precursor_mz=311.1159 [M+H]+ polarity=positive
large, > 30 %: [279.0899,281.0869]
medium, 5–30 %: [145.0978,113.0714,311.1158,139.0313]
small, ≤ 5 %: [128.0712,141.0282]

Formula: C15H19ClN2O3
Fragments: 279.0899 C14H16ClN2O2+; 145.0978 C6H13N2O2+; 113.0714 C5H9N2O+
Neutral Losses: CH4O (methanol) to 279.0899
Smiles: COC(=O)N1CCC(NC(=O)CCc2cccc(Cl)c2)C1
Name: methyl 3-[3-(3-chlorophenyl)propanamido]pyrrolidine-1-carboxylate
Instrument: Bruker timsTOF Pro 2
Collision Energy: 20 eV
Ccs: 163.8
